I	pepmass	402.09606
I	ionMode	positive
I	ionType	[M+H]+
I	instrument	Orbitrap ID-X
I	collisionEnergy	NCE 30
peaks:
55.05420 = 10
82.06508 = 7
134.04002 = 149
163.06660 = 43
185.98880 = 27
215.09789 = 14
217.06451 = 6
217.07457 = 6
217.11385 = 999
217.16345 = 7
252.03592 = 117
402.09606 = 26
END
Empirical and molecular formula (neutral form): C19H17ClFN5S
Which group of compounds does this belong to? Benzylpiperidines
Compound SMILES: N#Cc1cc(CN2CCC(Nc3ncnc4sc(Cl)cc34)CC2)ccc1F
